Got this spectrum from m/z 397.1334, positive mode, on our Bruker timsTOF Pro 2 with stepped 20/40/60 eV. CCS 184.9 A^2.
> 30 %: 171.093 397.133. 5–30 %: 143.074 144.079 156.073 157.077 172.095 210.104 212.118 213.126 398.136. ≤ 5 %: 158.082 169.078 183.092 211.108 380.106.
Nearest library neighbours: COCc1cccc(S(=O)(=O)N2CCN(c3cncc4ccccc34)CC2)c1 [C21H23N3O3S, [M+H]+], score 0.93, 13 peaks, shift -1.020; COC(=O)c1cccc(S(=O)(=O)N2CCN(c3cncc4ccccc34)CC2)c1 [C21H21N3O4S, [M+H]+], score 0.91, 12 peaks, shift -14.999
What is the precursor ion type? [M+H]+
Empirical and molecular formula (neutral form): C20H20N4O3S
MS2 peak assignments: 380.106 C20H18N3O3S+, 212.118 C13H14N3+, 210.104 C13H12N3+, 183.092 C12H11N2+, 171.093 C11H11N2+, 169.078 C11H9N2+, 157.077 C10H9N2+
How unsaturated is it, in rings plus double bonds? 13
Report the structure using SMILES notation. NC(=O)c1cccc(S(=O)(=O)N2CCN(c3cncc4ccccc34)CC2)c1
